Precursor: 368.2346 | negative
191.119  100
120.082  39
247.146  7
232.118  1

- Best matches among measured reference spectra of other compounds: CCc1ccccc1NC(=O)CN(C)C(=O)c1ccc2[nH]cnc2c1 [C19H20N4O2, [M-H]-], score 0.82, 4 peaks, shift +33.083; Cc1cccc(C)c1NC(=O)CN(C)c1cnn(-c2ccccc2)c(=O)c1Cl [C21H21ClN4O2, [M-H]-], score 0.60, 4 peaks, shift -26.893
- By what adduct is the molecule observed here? [M-H]-
- Formula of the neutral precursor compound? C22H31N3O2
- Main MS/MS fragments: 247.146 C14H19N2O2-; 191.119 C11H15N2O-; 120.082 C8H10N-
- DBE: 9
- Which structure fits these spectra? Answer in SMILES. C1C2CC3CC1CC(NC(=O)N(C)CC(=O)Nc1cc(C)ccc1C)(C2)C3
- Instrument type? Bruker timsTOF Pro 2
- Energy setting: 20/40/60 eV combined
- Collision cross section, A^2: 197.6
